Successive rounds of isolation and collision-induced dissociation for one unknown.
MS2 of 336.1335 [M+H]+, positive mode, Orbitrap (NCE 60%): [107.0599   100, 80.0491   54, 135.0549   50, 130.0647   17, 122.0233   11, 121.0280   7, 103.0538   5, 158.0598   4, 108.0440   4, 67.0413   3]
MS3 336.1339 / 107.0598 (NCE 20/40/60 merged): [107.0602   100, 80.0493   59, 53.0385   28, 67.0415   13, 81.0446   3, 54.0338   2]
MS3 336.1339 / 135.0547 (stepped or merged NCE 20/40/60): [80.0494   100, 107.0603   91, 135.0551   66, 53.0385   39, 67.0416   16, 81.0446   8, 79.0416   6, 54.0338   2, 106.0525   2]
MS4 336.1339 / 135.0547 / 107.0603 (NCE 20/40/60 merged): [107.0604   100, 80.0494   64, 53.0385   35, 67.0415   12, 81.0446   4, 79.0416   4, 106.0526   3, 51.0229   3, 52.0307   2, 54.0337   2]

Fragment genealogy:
C19H18N3O3+, minus C13H11NO3 gives C6H7N2+
C19H18N3O3+, minus C12H11NO2 gives C7H7N2O+, minus CO gives C6H7N2+
Q: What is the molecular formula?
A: C19H17N3O3
Q: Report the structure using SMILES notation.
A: c1ccoc1C1=NN(C(=O)Nc2ccc(C)cc2)C(c2ccco2)C1
